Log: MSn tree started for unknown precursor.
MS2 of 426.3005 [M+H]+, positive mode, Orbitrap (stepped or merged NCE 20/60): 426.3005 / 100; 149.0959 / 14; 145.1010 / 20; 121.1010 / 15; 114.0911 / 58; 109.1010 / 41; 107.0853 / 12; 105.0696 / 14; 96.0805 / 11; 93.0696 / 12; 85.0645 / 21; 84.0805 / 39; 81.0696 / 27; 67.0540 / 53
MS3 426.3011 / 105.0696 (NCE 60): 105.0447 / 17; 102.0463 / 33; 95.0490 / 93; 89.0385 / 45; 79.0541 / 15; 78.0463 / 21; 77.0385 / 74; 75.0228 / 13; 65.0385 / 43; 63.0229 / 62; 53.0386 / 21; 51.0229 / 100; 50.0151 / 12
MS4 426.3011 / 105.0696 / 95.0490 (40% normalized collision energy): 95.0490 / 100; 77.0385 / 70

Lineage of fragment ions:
C27H40NO3+, minus C19H31NO3 gives C8H9+
{"formula": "C27H39NO3", "name": "Jervine", "smiles": "CC1=C2C(=O)C3C(CC=C4CC(O)CCC43C)C2CCC12OC1CC(C)CNC1C2C"}
